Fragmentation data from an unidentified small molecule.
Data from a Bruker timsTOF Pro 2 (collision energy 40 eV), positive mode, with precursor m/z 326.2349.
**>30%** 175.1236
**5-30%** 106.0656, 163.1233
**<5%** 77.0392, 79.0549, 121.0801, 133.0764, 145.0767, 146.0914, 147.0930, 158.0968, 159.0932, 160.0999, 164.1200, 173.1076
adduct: [M+H]+
neutral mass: 325.2266
precursor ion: C19H28N5+
fragments: 175.1236 C11H15N2+; 163.1233 C10H15N2+; 106.0656 C7H8N+
formula: C19H27N5
rdbe: 9
groups: aniline nitrogen; pyridine; pyrrolidine; pyrimidine
smiles: C1CCCN1c1nc(C)ccc1CNc1nccc(C(C)(C)C)n1
